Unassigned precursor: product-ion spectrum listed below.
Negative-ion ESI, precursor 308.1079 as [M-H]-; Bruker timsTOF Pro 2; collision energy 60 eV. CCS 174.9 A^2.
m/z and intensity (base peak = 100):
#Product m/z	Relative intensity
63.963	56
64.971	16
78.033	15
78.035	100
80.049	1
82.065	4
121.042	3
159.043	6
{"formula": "C14H19N3O3S", "smiles": "O=C(c1cccnc1)N1CC(S(=O)(=O)NC2CCCC2)C1"}
